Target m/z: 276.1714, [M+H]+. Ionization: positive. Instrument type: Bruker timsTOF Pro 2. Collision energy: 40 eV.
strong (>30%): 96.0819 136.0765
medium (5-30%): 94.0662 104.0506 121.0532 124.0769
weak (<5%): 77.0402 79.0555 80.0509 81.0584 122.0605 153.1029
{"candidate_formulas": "C8H21N9S (+0.2 ppm), C15H21N3O2 (+2.7 ppm), C10H21F4N3O (+7.4 ppm), C8H18FN9O (+8.3 ppm); 9 CHNOPSFCl formulas within 10 ppm", "formula": "C15H21N3O2", "fragments": "136.0765 C8H10NO+, 104.0506 C7H6N+, 96.0819 C6H10N+", "smiles": "COc1cc(CCNC(=O)C23CCC2CNC3)ccn1"}
